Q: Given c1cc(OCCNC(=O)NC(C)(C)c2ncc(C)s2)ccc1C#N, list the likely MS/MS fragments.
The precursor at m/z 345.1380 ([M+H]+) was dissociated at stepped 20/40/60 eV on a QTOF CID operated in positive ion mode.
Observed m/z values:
|No.|m/z|I|Ion|
|---:|---:|---:|---:|
|1|140.053|1.00|C7H10NS+|
|2|73.011|0.08||
|3|142.049|0.05||
|4|157.080|0.04|C7H13N2S+|
|5|183.059|0.04|C8H11N2OS+|
|6|100.022|0.04|C4H6NS+|
CCS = 174.9
